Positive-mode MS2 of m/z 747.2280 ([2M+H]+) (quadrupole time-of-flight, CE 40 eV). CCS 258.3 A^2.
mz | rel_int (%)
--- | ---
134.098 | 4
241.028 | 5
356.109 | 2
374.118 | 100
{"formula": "C18H19N3O4S", "groups": "carboxylic acid, amide, lactam, benzene ring, thiazole", "smiles": "Cc1cccc(N2CC(C(=O)NCc3nc(C(=O)O)cs3)CC2=O)c1C"}
